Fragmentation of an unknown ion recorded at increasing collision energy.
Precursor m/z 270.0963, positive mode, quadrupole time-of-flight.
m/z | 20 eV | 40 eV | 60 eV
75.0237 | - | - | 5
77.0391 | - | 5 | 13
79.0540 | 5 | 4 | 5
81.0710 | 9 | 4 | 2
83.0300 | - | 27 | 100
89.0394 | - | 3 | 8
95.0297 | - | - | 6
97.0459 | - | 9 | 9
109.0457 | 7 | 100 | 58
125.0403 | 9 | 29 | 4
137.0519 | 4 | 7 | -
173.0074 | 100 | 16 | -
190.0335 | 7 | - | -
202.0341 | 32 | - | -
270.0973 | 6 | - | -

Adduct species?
[M+H-H2O]+
Assigned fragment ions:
202.0341 C8H9FNO2S+, 173.0074 C7H6FO2S+, 109.0457 C7H6F+, 77.0391 C6H5+
What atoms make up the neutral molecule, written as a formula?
C13H18FNO3S
Can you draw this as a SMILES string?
Cc1ccc(S(=O)(=O)NCC2CCCC2O)c(F)c1
